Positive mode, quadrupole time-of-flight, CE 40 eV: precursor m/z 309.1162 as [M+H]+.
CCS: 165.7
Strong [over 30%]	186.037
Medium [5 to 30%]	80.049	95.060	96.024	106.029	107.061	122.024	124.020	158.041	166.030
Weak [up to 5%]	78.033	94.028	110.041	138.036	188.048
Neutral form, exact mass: 308.1085
Give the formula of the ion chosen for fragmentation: C14H15F2N4O2+
Determine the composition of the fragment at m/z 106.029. C6H4NO+
Precursor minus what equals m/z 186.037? C6H9N3
What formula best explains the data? C14H14F2N4O2
Sum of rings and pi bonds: 9
Detected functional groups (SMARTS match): amide, pyridine, pyrazole
Structure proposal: O=C(c1cccnc1OCC(F)F)N1CCc2[nH]ncc2C1
